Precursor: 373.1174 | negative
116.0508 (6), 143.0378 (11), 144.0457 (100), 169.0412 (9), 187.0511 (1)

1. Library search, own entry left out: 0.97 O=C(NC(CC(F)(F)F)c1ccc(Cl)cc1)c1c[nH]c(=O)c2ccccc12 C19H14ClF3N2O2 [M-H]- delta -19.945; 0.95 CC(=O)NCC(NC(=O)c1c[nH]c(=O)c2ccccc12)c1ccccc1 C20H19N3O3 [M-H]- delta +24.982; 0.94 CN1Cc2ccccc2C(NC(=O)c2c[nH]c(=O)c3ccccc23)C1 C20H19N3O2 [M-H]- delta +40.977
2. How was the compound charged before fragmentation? [M-H]-
3. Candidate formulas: C22H21ClF2O (-0.6 ppm), C20H17F3N2O2 (+1.2 ppm), C10H21F3N8S2 (-9.6 ppm); 118 CHNOPSFCl formulas within 10 ppm
4. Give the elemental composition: C20H17F3N2O2
5. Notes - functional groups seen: amide, benzene ring, pyridine, trifluoromethyl
6. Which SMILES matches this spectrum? Cc1ccc(C(CC(F)(F)F)NC(=O)c2c[nH]c(=O)c3ccccc23)cc1
7. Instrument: Bruker timsTOF Pro 2
8. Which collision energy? 60 eV
9. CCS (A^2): 192.9
